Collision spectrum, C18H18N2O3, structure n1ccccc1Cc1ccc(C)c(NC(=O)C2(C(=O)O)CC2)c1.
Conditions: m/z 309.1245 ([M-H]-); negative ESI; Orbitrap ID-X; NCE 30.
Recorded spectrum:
197.1077:348, 247.1233:60,
265.1339:1000
